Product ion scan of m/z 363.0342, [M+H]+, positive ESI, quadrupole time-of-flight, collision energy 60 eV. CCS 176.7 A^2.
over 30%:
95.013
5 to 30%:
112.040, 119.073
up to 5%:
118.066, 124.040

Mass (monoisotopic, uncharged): 362.0266
Propose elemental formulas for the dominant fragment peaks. 124.040 C6H6NO2+; 119.073 C8H9N+; 112.040 C5H6NO2+; 95.013 C5H3O2+
Suggest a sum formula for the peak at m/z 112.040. C5H6NO2+
Assigned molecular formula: C16H15BrN2O3
Which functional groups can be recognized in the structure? amide, benzene ring, furan, aryl bromide
Structure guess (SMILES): O=C(NCCC(=O)N1CCc2ccc(Br)cc21)c1ccco1
